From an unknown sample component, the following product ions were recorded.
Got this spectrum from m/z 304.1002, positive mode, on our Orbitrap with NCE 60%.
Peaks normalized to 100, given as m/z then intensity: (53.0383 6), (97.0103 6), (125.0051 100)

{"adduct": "[M+H]+", "formula": "C16H17NO3S", "groups": "ester; amide; benzene ring; thiophene", "smiles": "Cc1ccc(C(=O)OCC(=O)NCCc2ccccc2)s1"}
